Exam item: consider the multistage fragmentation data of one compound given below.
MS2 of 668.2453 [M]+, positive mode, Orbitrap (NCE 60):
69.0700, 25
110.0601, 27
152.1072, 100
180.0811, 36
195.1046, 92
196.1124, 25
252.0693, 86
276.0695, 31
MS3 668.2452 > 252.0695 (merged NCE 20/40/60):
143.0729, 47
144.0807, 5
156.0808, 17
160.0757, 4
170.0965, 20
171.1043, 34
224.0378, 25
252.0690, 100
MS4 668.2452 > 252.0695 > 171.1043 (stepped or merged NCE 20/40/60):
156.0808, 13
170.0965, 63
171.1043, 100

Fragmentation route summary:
C34H42N3O7S2+ -(C22H28N2O4S)-> C12H14NO3S+
formula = C34H42N3O7S2+
smiles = C#CCNC(=O)CCCCC[N+]1=C(C=CC=C2N(CC)c3ccc(S(=O)(=O)O)cc3C2(C)C)C(C)(C)c2cc(S(=O)(=O)O)ccc21
name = Cy3-YNE
